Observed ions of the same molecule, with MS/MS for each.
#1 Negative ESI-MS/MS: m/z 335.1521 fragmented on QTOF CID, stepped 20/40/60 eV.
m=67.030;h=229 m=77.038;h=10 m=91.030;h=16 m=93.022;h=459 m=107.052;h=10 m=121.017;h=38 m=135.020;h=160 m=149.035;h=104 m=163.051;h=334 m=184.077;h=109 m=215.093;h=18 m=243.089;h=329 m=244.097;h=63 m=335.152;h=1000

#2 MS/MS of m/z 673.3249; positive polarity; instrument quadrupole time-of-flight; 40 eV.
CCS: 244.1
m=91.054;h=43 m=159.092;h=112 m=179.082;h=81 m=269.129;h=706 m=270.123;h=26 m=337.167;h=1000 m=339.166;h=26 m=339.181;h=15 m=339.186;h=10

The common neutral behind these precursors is 336.1594 from 335.1521 as [M-H]-, 336.1588 from 673.3249 as [2M+H]+.
FORMULA	C19H20N4O2
FRAGMENTS	from the [2M+H]+ precursor, 337.167 C19H21N4O2+; 269.129 C16H17N2O2+; 179.082 C9H11N2O2+; 91.054 C7H7+
SMILES	O=C(NCCCn1ccnc1)c1ccc(OCc2ccccc2)nc1
NAME	6-(benzyloxy)-N-[3-(1H-imidazol-1-yl)propyl]pyridine-3-carboxamide
